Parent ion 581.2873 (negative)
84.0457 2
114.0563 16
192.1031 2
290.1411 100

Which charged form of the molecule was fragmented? [2M-H]-. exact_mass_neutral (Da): 291.1471. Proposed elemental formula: C16H21NO4. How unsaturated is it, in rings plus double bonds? 7. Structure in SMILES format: Cc1cccc(CC(CNC(=O)C2CCOC2)C(=O)O)c1. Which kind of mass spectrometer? Bruker timsTOF Pro 2. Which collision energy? stepped 20/40/60 eV. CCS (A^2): 244.7.
